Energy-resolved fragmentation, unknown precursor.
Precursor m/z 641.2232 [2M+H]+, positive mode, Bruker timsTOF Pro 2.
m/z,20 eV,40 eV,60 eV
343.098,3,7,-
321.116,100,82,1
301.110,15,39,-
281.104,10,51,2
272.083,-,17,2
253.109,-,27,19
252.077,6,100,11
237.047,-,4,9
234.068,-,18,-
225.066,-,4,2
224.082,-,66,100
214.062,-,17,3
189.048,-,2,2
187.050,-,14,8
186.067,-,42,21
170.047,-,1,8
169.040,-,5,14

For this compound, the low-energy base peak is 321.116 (C15H15F2N4O2+) and the high-energy base peak is 224.082 (C13H10N3O+).
Which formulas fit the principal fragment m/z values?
321.116 C15H15F2N4O2+; 272.083 C14H11FN3O2+; 252.077 C14H10N3O2+; 224.082 C13H10N3O+; 214.062 C11H8N3O2+; 187.050 C10H7N2O2+; 186.067 C10H8N3O+; 169.040 C10H5N2O+
Assigned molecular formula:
C15H14F2N4O2
Please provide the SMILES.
CC(C#N)CNC(=O)c1c[nH]nc1-c1cccc(OC(F)F)c1
